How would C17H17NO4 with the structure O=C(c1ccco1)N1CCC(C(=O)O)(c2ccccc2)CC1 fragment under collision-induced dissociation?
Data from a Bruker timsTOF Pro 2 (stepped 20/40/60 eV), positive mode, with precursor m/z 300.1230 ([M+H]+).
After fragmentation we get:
[300.1233, 25%] = C17H18NO4+|[254.1182, 82%] = C16H16NO2+|[143.0858, 5%] = C11H11+|[128.0623, 4%] = C10H8+|[124.0399, 17%] = C6H6NO2+|[95.0133, 100%] = C5H3O2+
CCS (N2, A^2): 168.2
